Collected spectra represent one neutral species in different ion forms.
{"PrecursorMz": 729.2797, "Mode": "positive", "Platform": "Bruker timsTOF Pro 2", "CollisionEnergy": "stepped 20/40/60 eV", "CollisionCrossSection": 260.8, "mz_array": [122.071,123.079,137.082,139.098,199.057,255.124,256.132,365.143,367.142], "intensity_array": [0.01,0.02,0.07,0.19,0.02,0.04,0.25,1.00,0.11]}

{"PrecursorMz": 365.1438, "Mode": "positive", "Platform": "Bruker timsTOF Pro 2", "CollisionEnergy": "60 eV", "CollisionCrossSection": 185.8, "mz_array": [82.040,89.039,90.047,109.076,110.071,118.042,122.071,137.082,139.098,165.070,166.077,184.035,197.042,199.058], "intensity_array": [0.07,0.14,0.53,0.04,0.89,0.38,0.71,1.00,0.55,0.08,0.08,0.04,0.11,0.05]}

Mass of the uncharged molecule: 364.1362 from 729.2797 as [2M+H]+; 364.1365 from 365.1438 as [M+H]+.
Anyone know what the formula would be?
C20H20N4OS
Key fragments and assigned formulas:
from the [2M+H]+ precursor, 365.143 C20H21N4OS+, 255.124 C14H15N4O+, 139.098 C6H11N4+, 137.082 C6H9N4+
Enter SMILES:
O=C(NCc1nnc2n1CCC2)C(Sc1ccccc1)c1ccccc1
